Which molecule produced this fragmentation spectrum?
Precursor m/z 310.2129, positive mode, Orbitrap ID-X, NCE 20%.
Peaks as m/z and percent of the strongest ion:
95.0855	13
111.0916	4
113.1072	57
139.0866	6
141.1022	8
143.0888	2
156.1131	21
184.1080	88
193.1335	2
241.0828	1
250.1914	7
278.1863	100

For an [M+H]+ ion, the uncharged species has mass 310.2129 - 1.0073 = 309.2056 Da.
8 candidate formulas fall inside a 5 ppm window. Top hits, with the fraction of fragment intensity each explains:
C9H27N9OS -1.0 ppm, 66%
C16H27N3O3 +1.2 ppm, 99%
C14H29F2N3S +1.9 ppm, 25%
C10H28N7O2P +4.6 ppm, 36%
The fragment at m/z 250.1914 argues against C9H27N9OS, since only C16H27N3O3 gives a fit, namely C14H24N3O+.
On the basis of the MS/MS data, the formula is C16H27N3O3 (+1.2 ppm; 5 rings and double bonds).
Explained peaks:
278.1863 C15H24N3O2+, loss of methanol (CH4O)
184.1080 C8H14N3O2+, loss of C8H14O
156.1131 C7H14N3O+, loss of C9H14O2
113.1072 C6H13N2+, loss of C10H15NO3
95.0855 C7H11+, loss of C9H17N3O3
Candidate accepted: COC1(CNC(=O)N2CCN(C3CC3)C(=O)C2)CCCCC1, C16H27N3O3.
